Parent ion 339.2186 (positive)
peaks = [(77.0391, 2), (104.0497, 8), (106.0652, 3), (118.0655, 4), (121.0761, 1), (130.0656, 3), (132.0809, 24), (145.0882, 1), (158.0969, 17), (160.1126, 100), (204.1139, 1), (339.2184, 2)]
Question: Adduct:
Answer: [M+H]+
Question: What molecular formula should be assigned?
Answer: C20H26N4O
Question: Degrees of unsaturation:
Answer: 10
Question: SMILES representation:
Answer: CN(C)c1ccnc(C(=O)N(C)C2CCCN(c3ccccc3)C2)c1
Question: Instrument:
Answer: Bruker timsTOF Pro 2
Question: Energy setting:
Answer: 40 eV
Question: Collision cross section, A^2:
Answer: 184.8
